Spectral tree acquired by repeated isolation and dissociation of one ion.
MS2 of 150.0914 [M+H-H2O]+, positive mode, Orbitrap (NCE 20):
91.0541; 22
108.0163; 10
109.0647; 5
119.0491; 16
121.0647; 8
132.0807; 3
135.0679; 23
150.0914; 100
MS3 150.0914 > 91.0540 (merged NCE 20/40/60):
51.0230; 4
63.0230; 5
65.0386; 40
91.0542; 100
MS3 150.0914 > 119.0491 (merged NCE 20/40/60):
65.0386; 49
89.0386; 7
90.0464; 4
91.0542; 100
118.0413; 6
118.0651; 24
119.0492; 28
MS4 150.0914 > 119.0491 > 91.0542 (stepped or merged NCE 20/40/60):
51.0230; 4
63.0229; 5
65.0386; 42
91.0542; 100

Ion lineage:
C9H12NO+ -(C2H5NO)-> C7H7+
C9H12NO+ -(CH5N)-> C8H7O+ -(CO)-> C7H7+
So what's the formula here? C9H13NO2. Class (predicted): Benzenoids > Phenols > 1-hydroxy-2-unsubstituted benzenoids. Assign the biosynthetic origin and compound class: Alkaloids / Tyrosine alkaloids / Phenylethylamines. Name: (-)-Synephrine. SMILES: CNCC(O)c1ccc(O)cc1.
